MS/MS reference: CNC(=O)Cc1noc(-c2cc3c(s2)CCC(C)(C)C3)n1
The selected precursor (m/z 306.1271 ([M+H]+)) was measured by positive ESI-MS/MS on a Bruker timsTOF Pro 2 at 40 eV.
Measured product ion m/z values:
[140.046, 43]
[191.028, 48]
[193.069, 1000]
[195.066, 57]
[217.093, 134]
[247.090, 44]
[249.106, 46]
[288.117, 60]
CCS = 174.7
